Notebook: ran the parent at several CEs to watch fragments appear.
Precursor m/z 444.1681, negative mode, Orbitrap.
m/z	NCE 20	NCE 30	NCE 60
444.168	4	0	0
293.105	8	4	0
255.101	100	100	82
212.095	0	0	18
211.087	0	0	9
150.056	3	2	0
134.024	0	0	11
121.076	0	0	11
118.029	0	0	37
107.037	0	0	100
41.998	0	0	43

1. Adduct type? [M-H]-
2. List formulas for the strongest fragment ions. 134.024 C7H4NO2-, 121.076 C7H9N2-, 118.029 C7H4NO-, 41.998 CNO-
3. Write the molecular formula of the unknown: C24H23N5O4
4. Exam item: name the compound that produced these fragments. N-(4-{[5-(4-methoxyphenyl)-1,3,4-oxadiazol-2-yl]methoxy}phenyl)-4,5,6,7-tetrahydro-1H-indazole-3-carboxamide
5. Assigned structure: COc1ccc(-c2nnc(COc3ccc(NC(=O)c4n[nH]c5c4CCCC5)cc3)o2)cc1
